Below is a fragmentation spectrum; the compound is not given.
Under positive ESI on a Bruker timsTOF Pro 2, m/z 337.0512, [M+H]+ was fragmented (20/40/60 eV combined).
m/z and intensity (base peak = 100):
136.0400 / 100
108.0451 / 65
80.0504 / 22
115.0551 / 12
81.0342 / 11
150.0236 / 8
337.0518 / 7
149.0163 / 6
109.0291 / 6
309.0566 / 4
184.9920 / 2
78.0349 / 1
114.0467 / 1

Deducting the [M+H]+ adduct from the precursor gives 337.0512 - 1.0073 = 336.0439 Da.
Of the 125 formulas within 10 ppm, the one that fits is C16H14Cl2N2O2 (+2.1 ppm, RDBE 10).
Here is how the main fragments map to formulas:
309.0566 C15H15Cl2N2O+, loss of carbon monoxide (CO)
150.0236 C9H7Cl+, loss of C7H8ClN2O2
149.0163 C9H6Cl+, loss of C7H9ClN2O2
136.0400 C7H6NO2+, loss of C9H9Cl2N
115.0551 C9H7+, loss of C7H8Cl2N2O2
108.0451 C6H6NO+, loss of C10H9Cl2NO
80.0504 C5H6N+, loss of C11H9Cl2NO2
Identified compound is 4-cyclopropyl-N-[1-(3,4-dichlorophenyl)cyclopropyl]-1,3-oxazole-5-carboxamide; C16H14Cl2N2O2; c1(Cl)cc(C2(NC(=O)c3ocnc3C3CC3)CC2)ccc1Cl
